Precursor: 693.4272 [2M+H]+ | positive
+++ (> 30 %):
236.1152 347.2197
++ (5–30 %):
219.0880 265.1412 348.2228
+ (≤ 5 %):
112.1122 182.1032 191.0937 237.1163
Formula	C17H26N6O2
Precursor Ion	C34H53N12O4+
Smiles	Cc1nnc2n1CC(C(N)=O)N(C(=O)C1CN(C3CCCCC3)C1)C2
Name	7-(1-cyclohexylazetidine-3-carbonyl)-3-methyl-5H,6H,7H,8H-[1,2,4]triazolo[4,3-a]pyrazine-6-carboxamide
Instrument	Bruker timsTOF Pro 2
Collision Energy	20/40/60 eV combined
Ccs	267.7
